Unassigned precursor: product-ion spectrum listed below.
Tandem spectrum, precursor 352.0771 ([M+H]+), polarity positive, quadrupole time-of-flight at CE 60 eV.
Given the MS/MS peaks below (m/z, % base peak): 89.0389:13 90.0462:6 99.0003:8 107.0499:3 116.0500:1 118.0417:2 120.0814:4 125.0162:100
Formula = C17H18ClNO3S
Rdbe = 9
Smiles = CN(Cc1ccc(Cl)cc1)C(=O)c1ccc(CS(C)(=O)=O)cc1
